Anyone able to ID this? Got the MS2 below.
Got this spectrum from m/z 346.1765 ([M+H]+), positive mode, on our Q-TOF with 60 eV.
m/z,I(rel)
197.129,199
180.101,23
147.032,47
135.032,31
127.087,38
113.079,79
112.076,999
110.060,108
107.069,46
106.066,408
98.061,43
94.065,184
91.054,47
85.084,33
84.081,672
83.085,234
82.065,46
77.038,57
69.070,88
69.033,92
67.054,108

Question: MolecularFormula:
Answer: C18H23N3O4
Question: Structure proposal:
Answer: O(CCCC(=O)N1CCC(C(N)=O)CC1)c1ccc(C#N)cc1OC
